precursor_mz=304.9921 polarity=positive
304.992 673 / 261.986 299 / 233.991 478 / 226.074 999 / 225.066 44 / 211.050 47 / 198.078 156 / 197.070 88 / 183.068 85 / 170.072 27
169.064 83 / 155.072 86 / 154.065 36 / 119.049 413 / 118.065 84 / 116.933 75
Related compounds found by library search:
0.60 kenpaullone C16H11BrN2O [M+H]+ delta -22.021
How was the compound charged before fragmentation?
[M+H]+
Anyone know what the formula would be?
C13H9BrN2O2
Formula, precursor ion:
C13H10BrN2O2+
Resolved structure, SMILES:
c1(-c2ccc(Br)o2)nnc(-c2ccc(C)cc2)o1
MS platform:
Orbitrap ID-X
Energy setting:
NCE 30%
